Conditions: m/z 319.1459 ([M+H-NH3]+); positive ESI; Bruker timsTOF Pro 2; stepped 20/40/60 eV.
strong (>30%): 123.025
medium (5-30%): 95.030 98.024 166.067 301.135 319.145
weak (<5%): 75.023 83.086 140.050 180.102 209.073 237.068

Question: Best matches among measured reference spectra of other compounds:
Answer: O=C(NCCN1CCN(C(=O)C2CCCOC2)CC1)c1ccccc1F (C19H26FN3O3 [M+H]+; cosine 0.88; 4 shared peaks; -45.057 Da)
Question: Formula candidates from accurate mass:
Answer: C17H22FN3O3 (+1.9 ppm), C20H21N3O2 (+5.4 ppm), C25H21N (-6.6 ppm), C12H25N5O4S (+7.3 ppm); 36 CHNOPSFCl formulas within 10 ppm
Question: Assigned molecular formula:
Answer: C17H22FN3O3
Question: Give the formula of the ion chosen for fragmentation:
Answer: C17H20FN2O3+
Question: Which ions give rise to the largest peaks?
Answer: 166.067 C9H9FNO+, 123.025 C7H4FO+, 95.030 C6H4F+
Question: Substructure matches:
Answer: amide; benzene ring; aryl fluoride
Question: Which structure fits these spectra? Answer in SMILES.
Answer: c1ccc(C(=O)NC(CC(N)=O)C(=O)NC2CCCCC2)c(F)c1
Question: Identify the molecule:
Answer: N-cyclohexyl-2-[(2-fluorophenyl)formamido]butanediamide
